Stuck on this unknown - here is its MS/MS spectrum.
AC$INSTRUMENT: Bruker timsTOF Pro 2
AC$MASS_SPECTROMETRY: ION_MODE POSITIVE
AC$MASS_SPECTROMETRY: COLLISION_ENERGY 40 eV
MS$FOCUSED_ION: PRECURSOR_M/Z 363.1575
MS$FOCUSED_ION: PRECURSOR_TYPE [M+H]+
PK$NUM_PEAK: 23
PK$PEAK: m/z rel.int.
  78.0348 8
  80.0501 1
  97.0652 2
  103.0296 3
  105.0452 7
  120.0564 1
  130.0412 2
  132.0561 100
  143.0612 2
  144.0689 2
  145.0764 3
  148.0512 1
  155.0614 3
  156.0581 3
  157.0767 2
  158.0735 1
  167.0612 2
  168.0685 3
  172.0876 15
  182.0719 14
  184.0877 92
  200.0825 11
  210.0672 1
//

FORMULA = C19H18N6O2
SMILES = COC1(c2nc(-c3ccccn3)no2)CCN(c2ncccc2C#N)CC1
